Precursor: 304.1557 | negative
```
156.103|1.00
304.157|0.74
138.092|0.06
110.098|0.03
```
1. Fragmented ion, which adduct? [M-H]-
2. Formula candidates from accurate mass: C17H23NO4 (+0.9 ppm), C12H23F4NO3 (+5.1 ppm), C7H22ClF2N9 (-8.2 ppm); 18 CHNOPSFCl formulas within 10 ppm
3. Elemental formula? C17H23NO4
4. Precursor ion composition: C17H22NO4-
5. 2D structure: COC(C(=O)N1CCCCC1CCC(=O)O)c1ccccc1
6. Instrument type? Bruker timsTOF Pro 2
7. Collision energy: 20/40/60 eV combined
8. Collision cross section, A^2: 175.0
